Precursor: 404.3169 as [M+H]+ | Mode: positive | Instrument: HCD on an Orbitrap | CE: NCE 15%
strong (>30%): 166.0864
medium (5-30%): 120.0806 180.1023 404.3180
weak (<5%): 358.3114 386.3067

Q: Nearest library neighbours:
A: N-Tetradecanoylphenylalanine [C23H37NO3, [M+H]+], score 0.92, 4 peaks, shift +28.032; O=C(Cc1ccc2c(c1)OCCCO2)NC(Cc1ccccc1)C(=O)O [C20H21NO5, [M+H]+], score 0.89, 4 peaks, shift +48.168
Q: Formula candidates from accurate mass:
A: C22H42FNO4 (-0.4 ppm), C25H41NO3 (+2.4 ppm), C20H42ClN5O (+4.5 ppm); 7 CHNOPSFCl formulas within 5 ppm
Q: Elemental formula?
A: C25H41NO3
Q: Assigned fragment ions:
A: 180.1023 C10H14NO2+; 166.0864 C9H12NO2+; 120.0806 C8H10N+
Q: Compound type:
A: Amino acids, peptides, and analogues
Q: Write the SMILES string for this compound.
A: CC(C)CCCCCCCCCCCCC(=O)NC(Cc1ccccc1)C(=O)O
